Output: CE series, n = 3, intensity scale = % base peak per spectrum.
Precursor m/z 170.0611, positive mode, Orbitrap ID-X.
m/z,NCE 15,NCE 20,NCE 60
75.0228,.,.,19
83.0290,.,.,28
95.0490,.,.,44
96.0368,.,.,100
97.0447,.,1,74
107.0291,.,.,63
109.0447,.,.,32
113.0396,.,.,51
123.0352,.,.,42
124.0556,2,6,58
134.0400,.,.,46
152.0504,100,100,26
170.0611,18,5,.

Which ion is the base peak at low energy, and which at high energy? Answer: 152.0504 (C8H7FNO+) and 96.0368 (C6H5F+), respectively.
1. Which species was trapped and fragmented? [M+H]+
2. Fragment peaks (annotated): 152.0504 C8H7FNO+, 134.0400 C8H5FN+, 124.0556 C7H7FN+, 113.0396 C6H6FO+, 109.0447 C7H6F+, 107.0291 C7H4F+, 97.0447 C6H6F+, 96.0368 C6H5F+
3. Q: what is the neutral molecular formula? C8H8FNO2
4. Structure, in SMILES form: CNc1ccc(F)cc1C(=O)O
